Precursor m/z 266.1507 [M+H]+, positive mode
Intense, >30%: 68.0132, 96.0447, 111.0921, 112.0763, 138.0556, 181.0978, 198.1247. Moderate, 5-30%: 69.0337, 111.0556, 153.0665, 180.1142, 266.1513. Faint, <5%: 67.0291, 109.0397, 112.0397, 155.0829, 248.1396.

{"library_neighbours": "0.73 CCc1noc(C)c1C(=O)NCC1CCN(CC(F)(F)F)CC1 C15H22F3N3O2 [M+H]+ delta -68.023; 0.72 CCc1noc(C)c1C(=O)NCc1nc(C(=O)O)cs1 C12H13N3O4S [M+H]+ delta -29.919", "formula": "C13H19N3O3", "fragments": "181.0978 C9H13N2O2+; 138.0556 C7H8NO2+; 111.0921 C6H11N2+", "groups": "amide", "smiles": "CCc1noc(C)c1C(=O)NCCNC(=O)C1CC1", "name": "N-[2-(cyclopropylformamido)ethyl]-3-ethyl-5-methyl-1,2-oxazole-4-carboxamide", "instrument": "Bruker timsTOF Pro 2", "collision_energy": "20/40/60 eV combined", "ccs": "165.1"}
